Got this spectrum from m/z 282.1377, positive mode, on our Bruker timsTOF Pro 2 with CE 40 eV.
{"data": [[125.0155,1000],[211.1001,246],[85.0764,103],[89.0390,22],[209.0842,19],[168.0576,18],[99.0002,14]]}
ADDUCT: [M+H]+
CANDIDATE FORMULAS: C14H20ClN3O (+3.3 ppm), C12H16FN5O2 (+5.8 ppm), C7H14F3N9 (-7.1 ppm); 19 CHNOPSFCl formulas within 10 ppm
FORMULA: C14H20ClN3O
SMILES: C1CN(Cc2cccc(Cl)c2)CCN1C(=O)C(C)N
